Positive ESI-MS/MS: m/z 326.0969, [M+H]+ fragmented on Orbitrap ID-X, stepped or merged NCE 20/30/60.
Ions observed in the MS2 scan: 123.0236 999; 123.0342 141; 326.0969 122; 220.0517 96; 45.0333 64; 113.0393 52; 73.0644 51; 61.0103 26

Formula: C14H16FN3O3S
Precursor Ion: C14H17FN3O3S+
Fragments: 220.0517 C10H7FN3O2+, 123.0236 C7H4FO+, 45.0333 C2H5O+
Smiles: CCOCCSc1nnc(CNC(=O)c2ccc(F)cc2)o1
